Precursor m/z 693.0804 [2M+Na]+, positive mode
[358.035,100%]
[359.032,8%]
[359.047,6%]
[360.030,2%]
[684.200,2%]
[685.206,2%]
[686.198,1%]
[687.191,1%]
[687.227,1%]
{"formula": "C15H13NO6S", "instrument": "Bruker timsTOF Pro 2", "collision_energy": "20 eV", "ccs": "238.8"}
